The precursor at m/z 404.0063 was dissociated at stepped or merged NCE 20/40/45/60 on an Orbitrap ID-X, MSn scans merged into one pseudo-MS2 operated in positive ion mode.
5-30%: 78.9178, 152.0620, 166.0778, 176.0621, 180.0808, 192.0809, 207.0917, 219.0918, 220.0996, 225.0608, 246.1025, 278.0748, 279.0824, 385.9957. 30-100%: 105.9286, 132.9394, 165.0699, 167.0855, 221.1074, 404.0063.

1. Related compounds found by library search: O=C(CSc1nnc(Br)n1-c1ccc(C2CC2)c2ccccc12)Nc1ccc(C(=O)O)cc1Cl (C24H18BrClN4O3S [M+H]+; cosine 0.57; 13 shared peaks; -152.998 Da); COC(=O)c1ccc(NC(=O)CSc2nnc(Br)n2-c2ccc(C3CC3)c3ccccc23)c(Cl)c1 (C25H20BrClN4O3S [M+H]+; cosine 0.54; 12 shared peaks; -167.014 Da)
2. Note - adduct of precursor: [M+H]+
3. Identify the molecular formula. C17H14BrN3O2S
4. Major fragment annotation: 167.0855 C13H11+; 165.0699 C13H9+; 152.0620 C12H8+
5. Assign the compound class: Azoles / Triazoles
6. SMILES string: O=C(O)CSc1nnc(Br)n1-c1ccc(C2CC2)c2ccccc12
7. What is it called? Lesinurad
